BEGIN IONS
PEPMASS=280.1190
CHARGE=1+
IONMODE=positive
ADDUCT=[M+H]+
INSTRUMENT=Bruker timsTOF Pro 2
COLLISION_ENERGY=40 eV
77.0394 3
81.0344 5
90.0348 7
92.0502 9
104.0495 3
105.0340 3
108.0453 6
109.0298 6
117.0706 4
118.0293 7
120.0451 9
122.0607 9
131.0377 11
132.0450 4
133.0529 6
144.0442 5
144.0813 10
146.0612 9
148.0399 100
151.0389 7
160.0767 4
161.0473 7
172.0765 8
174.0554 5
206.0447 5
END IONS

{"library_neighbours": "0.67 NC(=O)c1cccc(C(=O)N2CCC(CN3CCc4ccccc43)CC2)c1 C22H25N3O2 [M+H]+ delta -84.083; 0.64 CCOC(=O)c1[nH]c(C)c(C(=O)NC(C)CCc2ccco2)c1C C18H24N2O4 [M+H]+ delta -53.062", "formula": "C14H17NO5", "fragments": "172.0765 C11H10NO+; 148.0399 C8H6NO2+; 146.0612 C9H8NO+; 144.0813 C10H10N+; 131.0377 C8H5NO+; 122.0607 C7H8NO+; 120.0451 C7H6NO+; 92.0502 C6H6N+", "name": "2-[3-(3-methoxycyclobutaneamido)phenoxy]acetic acid", "smiles": "c1cc(NC(=O)C2CC(OC)C2)cc(OCC(=O)O)c1"}
